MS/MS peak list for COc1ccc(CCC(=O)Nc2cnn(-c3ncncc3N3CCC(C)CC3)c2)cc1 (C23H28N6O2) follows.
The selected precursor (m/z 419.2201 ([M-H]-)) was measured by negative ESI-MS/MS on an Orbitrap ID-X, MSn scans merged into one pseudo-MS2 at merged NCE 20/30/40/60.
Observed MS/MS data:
> 30 %: 257.1507 [C13H17N6-], 392.2072 [C22H26N5O2-], 419.2184 [C23H27N6O2-]. 5–30 %: 230.1391 [C12H16N5-].
